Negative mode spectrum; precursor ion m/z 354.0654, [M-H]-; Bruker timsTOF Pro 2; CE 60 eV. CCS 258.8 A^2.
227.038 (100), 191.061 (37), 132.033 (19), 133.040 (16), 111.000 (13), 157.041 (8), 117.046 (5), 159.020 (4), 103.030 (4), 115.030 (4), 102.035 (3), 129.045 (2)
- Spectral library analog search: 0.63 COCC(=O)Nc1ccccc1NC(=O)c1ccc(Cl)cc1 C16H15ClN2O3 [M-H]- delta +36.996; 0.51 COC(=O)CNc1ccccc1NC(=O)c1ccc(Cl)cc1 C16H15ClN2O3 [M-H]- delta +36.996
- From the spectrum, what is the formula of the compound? C18H14ClN3O3
- Translate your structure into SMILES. Cc1cc(C(=O)Nc2ccccc2NC(=O)c2ccc(Cl)cc2)on1
